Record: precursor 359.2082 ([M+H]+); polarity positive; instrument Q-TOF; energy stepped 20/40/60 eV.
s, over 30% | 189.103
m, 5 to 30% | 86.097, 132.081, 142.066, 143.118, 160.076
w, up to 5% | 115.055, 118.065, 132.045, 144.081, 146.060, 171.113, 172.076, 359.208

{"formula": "C19H26N4O3", "groups": "amide, lactam, primary amine, benzene ring, pyrrolidine", "smiles": "CC(C)CC(NC(=O)CN)C(=O)N1CCC2(C1)C(=O)Nc1ccccc12"}
